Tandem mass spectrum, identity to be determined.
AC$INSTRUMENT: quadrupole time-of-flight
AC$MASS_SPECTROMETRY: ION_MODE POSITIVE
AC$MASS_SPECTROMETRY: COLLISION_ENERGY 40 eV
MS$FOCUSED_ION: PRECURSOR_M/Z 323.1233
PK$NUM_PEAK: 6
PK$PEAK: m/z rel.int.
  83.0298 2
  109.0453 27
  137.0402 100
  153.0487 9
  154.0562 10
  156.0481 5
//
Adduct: [M+H]+
Formula: C16H19FN2O2S
Smiles: COC(C)c1nc(CN(C)C(=O)c2ccc(F)c(C)c2)cs1
